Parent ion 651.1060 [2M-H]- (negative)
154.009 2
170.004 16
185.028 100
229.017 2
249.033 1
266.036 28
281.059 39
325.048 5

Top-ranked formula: C13H14N2O6S
Functional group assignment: carboxylic acid; methoxy; sulfonamide; benzene ring
What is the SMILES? o1ncc(NS(=O)(=O)c2cc(CC(=O)O)ccc2OC)c1C
MS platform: Bruker timsTOF Pro 2
Collision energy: 40 eV
CCS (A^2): 240.4
